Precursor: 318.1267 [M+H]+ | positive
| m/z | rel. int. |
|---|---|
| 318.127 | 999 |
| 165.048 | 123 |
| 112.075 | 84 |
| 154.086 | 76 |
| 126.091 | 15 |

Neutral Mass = 317.1198
Candidate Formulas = C16H19N3O2S (-1.2 ppm), C10H18F3N3O5 (-1.4 ppm), C11H22F2NO5P (-3.0 ppm); 25 CHNOPSFCl formulas within 5 ppm
Formula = C16H19N3O2S
Precursor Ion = C16H20N3O2S+
Fragments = 165.048 C8H9N2S+, 154.086 C8H12NO2+, 112.075 C6H10NO+
Groups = amide; benzene ring; piperidine; thiazole
Smiles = CC(=O)N1CCC(C(=O)Nc2nc3c(C)cccc3s2)CC1
Name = 1-acetyl-N-(4-methyl-1,3-benzothiazol-2-yl)piperidine-4-carboxamide
Instrument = Orbitrap ID-X
Collision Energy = 15% (normalized)
